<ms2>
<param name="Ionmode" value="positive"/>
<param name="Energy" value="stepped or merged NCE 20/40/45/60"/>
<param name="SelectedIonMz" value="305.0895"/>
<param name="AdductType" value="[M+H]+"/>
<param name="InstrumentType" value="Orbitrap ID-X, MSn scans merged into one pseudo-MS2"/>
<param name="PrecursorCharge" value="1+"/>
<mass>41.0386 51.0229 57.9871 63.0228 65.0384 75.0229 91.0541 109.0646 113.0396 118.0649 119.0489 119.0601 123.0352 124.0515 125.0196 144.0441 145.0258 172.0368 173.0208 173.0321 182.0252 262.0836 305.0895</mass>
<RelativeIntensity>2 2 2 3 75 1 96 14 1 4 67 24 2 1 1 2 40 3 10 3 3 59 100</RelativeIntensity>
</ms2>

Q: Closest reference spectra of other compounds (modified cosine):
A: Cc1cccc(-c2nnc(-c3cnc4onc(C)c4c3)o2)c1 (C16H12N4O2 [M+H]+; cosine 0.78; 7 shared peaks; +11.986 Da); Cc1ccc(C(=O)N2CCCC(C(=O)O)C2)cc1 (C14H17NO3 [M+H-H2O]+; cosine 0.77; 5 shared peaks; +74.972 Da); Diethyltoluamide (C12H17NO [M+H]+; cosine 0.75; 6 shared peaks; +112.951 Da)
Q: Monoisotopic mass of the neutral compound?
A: 304.0823
Q: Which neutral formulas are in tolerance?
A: C16H11F3N2O (-0.4 ppm), C7H18Cl2N6O3 (+1.6 ppm), C8H15F3N4O3S (+1.7 ppm), C9H20O9S (-1.9 ppm), C11H23ClFO2PS (-2.2 ppm); 29 CHNOPSFCl formulas within 5 ppm
Q: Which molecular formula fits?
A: C16H11F3N2O
Q: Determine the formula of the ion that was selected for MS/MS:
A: C16H12F3N2O+
Q: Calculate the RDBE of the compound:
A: 11
Q: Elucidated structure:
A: Cc1ccc(-c2nnc(-c3ccc(C(F)(F)F)cc3)o2)cc1
Q: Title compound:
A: 2-(4-methylphenyl)-5-[4-(trifluoromethyl)phenyl]-1,3,4-oxadiazole
